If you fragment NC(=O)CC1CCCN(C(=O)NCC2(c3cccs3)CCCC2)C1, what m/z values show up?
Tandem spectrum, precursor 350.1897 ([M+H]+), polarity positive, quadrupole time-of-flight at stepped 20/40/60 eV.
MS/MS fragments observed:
m/z | intensidade
81.071 | 55
83.050 | 32
84.082 | 43
97.011 | 69
108.081 | 46
109.066 | 47
124.077 | 72
126.092 | 1000
143.119 | 331
169.098 | 531
198.124 | 259
350.190 | 655
CCS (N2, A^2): 180.4
